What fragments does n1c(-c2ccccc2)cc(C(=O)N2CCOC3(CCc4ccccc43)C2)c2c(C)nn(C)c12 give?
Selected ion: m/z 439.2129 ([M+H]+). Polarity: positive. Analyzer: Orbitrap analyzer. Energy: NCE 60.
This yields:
Abundant, over 30%: [129.0696 [C10H9+]	222.1026 [C14H12N3+]	223.1105	224.1182 [C14H14N3+]]
Less abundant, 5 to 30%: [128.0618 [C10H8+]	140.0493 [C10H6N+]	181.0758	207.0791 [C13H9N3+]	208.0869 [C13H10N3+]	237.1260	250.0976 [C15H12N3O+]	265.1447 [C16H17N4+]]
Low abundance, up to 5%: [56.0494 [C3H6N+]	154.0649 [C11H8N+]	238.1335	279.1242 [C16H15N4O+]]
